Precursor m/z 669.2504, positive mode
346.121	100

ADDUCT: [2M+Na]+
FORMULA: C15H21N3O3S
PRECURSOR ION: C30H42N6NaO6S2+
INSTRUMENT: Bruker timsTOF Pro 2
COLLISION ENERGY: 20 eV
CCS: 245.0
